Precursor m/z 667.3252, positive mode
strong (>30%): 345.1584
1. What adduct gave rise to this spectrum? [2M+Na]+
2. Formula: C17H23FN2O3
3. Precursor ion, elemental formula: C34H46F2N4NaO6+
4. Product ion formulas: 345.1584 C17H23FN2NaO3+
5. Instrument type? Bruker timsTOF Pro 2
6. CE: 40 eV
7. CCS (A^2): 258.8
